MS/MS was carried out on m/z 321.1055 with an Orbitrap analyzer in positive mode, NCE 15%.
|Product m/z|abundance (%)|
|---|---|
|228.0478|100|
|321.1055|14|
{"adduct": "[M+H]+", "neutral_mass": "320.0983", "candidate_formulas": "C19H16N2OS (-0.3 ppm), C14H19F2O4P (-2.1 ppm), C7H16F3N6O3P (+2.7 ppm), C9H22FN2O5PS (+3.5 ppm), C13H19Cl2FN4 (+3.6 ppm); 33 CHNOPSFCl formulas within 5 ppm", "formula": "C19H16N2OS", "rdbe": "13", "smiles": "Cc1ccc(C2Nc3ccccc3C(=O)N2c2ccccc2)s1"}
